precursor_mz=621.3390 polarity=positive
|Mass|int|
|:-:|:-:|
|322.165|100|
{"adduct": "[2M+Na]+", "formula": "C16H21N5O", "fragments": "322.165 C16H21N5NaO+", "rdbe": "9", "instrument": "Bruker timsTOF Pro 2", "collision_energy": "40 eV", "ccs": "251.1"}
